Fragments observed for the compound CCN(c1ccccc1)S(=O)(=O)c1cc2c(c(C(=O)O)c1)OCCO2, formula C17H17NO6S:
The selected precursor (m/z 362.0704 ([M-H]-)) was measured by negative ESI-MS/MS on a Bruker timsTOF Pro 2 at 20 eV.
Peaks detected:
strong (>30%): 120.0828 [C8H10N-] 184.0441 [C8H10NO2S-] 318.0810 [C16H16NO4S-]
medium (5-30%): 197.9996
weak (<5%): 64.9700 [HO2S-]
